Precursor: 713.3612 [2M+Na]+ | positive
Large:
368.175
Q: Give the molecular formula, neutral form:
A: C19H24FN3O2
Q: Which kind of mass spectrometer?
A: Bruker timsTOF Pro 2
Q: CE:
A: 60 eV
Q: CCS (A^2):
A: 264.0
